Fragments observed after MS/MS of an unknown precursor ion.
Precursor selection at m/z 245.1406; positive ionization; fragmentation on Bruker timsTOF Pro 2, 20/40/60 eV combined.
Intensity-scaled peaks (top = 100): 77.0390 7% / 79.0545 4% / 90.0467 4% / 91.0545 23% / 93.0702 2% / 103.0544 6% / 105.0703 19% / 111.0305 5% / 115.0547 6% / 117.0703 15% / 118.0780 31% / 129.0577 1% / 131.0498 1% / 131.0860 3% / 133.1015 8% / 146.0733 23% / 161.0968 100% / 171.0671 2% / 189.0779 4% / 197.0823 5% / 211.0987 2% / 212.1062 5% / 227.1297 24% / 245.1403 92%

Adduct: [M+H]+
Calc. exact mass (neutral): 244.1324
Which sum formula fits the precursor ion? C13H17N4O+
Propose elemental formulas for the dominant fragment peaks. 227.1297 C13H15N4+, 197.0823 C11H9N4+, 161.0968 C11H13O+, 133.1015 C10H13+, 118.0780 C9H10+, 117.0703 C9H9+, 115.0547 C9H7+, 77.0390 C6H5+
State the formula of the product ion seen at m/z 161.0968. C11H13O+
Which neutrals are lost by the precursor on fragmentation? H2O (water) to 227.1297
Key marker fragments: 77.0390 = phenyl
Formula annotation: C13H16N4O
What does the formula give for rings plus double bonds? 8
Which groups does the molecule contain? amide, benzene ring
Resolved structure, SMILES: CC(C)(C)c1ccc(C(=O)Nc2nnc[nH]2)cc1
